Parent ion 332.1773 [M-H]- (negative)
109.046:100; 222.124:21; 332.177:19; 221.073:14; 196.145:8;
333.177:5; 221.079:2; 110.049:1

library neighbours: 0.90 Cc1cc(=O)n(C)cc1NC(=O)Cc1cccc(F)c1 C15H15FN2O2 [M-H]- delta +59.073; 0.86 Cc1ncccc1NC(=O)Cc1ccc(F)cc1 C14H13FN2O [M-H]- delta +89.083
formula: C18H24FN3O2
rdbe: 8
groups: amide; urea; benzene ring; piperidine; pyrrolidine; aryl fluoride
smiles: c1(F)cccc(CC(=O)NCCNC(=O)N2CC3C(C2)C3(C)C)c1
instrument: Bruker timsTOF Pro 2
collision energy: 20/40/60 eV combined
ccs: 181.0
